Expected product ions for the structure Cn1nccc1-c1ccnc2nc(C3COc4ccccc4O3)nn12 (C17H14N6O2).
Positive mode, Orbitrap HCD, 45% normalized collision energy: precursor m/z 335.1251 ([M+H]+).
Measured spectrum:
Big peaks at m/z 227.104.
Mid-size peaks at m/z 121.028 215.104 335.125.
Small peaks at m/z 177.077.
